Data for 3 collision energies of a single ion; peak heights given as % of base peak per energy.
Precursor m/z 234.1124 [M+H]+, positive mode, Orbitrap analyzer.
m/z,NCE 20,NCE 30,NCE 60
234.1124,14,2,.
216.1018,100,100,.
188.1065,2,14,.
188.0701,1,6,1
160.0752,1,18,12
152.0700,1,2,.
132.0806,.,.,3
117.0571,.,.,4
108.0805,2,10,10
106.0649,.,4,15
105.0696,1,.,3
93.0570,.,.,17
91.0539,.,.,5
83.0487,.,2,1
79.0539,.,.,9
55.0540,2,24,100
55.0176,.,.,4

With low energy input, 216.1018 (C13H14NO2+) is the prominent product ion; with high energy input, 55.0540 (C4H7+) is.
Q: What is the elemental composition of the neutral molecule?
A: C13H15NO3
Q: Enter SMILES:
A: Cc1ccc(NC(=O)C2CCC2)cc1C(=O)O
